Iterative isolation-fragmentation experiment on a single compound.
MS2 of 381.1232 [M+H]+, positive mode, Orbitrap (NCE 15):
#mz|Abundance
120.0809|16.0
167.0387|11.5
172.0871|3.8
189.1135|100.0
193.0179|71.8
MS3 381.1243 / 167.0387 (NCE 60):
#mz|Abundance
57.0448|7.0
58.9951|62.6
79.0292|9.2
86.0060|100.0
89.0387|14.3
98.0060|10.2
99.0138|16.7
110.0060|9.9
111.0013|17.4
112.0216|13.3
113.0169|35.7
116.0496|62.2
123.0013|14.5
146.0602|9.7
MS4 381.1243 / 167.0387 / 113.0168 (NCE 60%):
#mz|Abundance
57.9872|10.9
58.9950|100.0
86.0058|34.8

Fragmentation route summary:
C17H17N8OS+, minus C11H10N4O gives C6H7N4S+, minus C2H2N2 gives C4H5N2S+
{"formula": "C17H16N8OS", "smiles": "O=C(NCc1ccccc1Cn1cncn1)Nc1cn[nH]c1-c1nccs1"}
